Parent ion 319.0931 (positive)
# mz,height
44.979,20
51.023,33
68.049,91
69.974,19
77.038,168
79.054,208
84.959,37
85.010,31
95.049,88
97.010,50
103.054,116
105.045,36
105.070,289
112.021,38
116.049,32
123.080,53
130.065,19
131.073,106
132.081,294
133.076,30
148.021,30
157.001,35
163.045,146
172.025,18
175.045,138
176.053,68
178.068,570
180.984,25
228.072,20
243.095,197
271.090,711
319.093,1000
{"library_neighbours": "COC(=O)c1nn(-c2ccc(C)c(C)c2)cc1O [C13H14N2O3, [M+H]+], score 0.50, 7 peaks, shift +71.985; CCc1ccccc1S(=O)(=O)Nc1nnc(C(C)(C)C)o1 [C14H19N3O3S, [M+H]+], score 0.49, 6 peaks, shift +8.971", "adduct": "[M+H]+", "neutral_mass": "318.0861", "candidate_formulas": "C16H18N2OS2 (-0.7 ppm), C15H14N2O6 (+2.0 ppm), C9H15F4N4O2P (-3.3 ppm), C14H19ClO6 (-3.7 ppm); 35 CHNOPSFCl formulas within 5 ppm", "formula": "C16H18N2OS2", "fragments": "271.090 C15H15N2OS+; 243.095 C14H15N2S+; 105.070 C8H9+; 103.054 C8H7+; 77.038 C6H5+", "rdbe": "9", "smiles": "c1c(C)cc(C)cc1-n1c(SC)nc2c(c1=O)SC(C)C2", "instrument": "Orbitrap ID-X, MSn scans merged into one pseudo-MS2", "collision_energy": "NCE 20/40/45/60 merged"}
